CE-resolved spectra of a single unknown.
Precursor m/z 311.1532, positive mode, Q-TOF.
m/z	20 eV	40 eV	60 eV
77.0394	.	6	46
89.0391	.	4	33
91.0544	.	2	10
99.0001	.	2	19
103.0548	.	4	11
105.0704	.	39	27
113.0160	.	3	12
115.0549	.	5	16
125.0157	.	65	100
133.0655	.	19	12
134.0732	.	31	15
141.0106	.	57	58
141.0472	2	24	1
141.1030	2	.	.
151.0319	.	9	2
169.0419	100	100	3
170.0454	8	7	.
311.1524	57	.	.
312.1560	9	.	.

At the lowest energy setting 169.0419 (C9H10ClO+) is the base peak; at the highest, 125.0157 (C7H6Cl+) is.
ADDUCT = [M+H]+
FORMULA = C16H23ClN2O2
SMILES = C(C)Oc1cccc(Cl)c1CN1CCCN(C(C)=O)CC1
